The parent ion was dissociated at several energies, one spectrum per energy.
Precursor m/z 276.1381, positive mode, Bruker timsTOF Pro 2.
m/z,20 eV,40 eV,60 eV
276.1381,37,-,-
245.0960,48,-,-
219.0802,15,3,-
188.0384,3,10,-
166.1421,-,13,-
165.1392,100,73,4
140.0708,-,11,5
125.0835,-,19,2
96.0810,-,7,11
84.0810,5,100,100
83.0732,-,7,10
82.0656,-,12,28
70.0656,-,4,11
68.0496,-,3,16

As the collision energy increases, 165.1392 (C10H17N2+) gives way to 84.0810 (C5H10N+) as the dominant ion.
ADDUCT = [M+H]+
FRAGMENTS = 245.0960 C10H17N2O3S+, 219.0802 C8H15N2O3S+, 188.0384 C7H10NO3S+, 165.1392 C10H17N2+, 125.0835 C7H11NO+, 96.0810 C6H10N+, 84.0810 C5H10N+, 83.0732 C5H9N+
FORMULA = C11H21N3O3S
NAME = N-cyclopropyl-2-(methylsulfamoyl)-N-[(pyrrolidin-2-yl)methyl]acetamide
SMILES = CNS(=O)(=O)CC(=O)N(CC1CCCN1)C1CC1
